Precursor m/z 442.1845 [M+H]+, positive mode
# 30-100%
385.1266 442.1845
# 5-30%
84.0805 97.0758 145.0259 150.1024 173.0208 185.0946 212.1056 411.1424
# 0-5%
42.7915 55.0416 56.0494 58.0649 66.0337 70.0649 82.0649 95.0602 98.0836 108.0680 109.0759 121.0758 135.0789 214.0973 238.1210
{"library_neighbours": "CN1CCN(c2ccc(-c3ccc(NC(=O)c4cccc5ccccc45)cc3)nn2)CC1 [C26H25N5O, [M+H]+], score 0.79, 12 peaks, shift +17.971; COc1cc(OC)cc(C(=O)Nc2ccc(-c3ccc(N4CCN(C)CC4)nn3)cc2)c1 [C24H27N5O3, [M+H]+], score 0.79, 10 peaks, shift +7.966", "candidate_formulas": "C23H22F3N5O (-1.0 ppm), C17H32FN3O5S2 (+1.1 ppm), C18H32ClNO9 (+1.5 ppm), C20H23F4N5O2 (-3.5 ppm), C11H25F5N9O2P (-3.8 ppm); 74 CHNOPSFCl formulas within 5 ppm", "formula": "C23H22F3N5O", "fragments": "411.1424 C22H18F3N4O+, 385.1266 C20H16F3N4O+, 212.1056 C12H12N4+, 173.0208 C8H4F3O+, 150.1024 C8H12N3+", "smiles": "CN1CCN(c2ccc(-c3cccc(NC(=O)c4ccc(C(F)(F)F)cc4)c3)nn2)CC1", "instrument": "Orbitrap ID-X, MSn scans merged into one pseudo-MS2", "collision_energy": "merged NCE 20/40/45/60"}
